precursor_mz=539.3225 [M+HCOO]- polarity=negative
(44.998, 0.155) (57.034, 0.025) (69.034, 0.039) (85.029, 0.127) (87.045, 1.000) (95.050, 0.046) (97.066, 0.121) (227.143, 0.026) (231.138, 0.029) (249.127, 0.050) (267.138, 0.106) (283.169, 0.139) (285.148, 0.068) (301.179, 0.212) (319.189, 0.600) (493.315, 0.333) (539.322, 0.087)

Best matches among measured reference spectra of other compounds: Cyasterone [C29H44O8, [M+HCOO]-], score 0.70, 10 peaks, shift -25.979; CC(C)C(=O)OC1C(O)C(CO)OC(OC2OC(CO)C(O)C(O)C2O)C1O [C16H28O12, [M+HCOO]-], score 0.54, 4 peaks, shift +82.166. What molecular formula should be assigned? C28H46O7. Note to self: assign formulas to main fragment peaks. 493.315 C28H45O7-; 319.189 C19H27O4-; 301.179 C19H25O3-; 283.169 C19H23O2-; 87.045 C4H7O2-. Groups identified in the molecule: ketone, alcohol, steroid-type tetracycle. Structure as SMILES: CC(C)C(C)(O)CC(O)C(C)(O)C1CCC2(O)C3=CC(=O)C4CC(O)C(O)CC4(C)C3CCC12C. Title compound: Panuosterone. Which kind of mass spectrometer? Orbitrap ID-X, MSn scans merged into one pseudo-MS2. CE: merged NCE 20/30/40/60.
